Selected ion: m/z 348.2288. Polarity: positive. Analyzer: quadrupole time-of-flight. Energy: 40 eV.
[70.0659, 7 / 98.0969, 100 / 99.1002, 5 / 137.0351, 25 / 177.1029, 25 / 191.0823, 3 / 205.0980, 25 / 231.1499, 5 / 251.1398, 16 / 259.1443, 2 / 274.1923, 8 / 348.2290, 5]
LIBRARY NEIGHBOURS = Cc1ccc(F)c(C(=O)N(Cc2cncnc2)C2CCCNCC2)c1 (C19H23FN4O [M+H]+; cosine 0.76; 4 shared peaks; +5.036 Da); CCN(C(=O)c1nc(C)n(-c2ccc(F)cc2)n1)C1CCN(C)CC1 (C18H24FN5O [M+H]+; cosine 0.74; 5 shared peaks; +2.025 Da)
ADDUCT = [M+H]+
NEUTRAL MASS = 347.2209
FORMULA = C19H29N3O3
SMILES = CCOC1(C(=O)Nc2ccc(OC3CCN(C)CC3)nc2)CCCC1
